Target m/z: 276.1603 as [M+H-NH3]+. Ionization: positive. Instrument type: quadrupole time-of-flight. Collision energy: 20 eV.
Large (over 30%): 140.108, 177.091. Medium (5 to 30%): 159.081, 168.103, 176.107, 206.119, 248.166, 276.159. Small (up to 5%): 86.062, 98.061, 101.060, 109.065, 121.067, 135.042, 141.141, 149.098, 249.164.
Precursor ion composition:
C16H22NO3+
m/z 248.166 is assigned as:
C15H22NO2+
Provide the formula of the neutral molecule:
C16H24N2O3
How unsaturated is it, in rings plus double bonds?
6
Canonical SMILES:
Cc1ccccc1OCCCC(=O)NCC(C)(C)C(N)=O
